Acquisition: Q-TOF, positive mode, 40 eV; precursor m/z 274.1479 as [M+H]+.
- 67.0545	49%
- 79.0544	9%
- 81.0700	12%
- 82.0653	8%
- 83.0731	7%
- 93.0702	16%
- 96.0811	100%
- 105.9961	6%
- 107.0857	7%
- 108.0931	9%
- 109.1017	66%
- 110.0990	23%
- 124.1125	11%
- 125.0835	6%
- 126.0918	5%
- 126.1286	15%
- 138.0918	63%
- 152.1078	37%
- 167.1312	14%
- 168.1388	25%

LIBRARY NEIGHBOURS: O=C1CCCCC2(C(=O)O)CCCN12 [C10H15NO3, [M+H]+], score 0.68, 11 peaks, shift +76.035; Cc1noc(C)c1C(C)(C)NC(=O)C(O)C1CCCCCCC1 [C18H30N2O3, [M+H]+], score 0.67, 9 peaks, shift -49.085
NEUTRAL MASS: 273.1399
FORMULA: C13H23NO3S
SMILES: C1CCN(C(=O)CS(=O)(=O)C(C)C)C2CCCC12
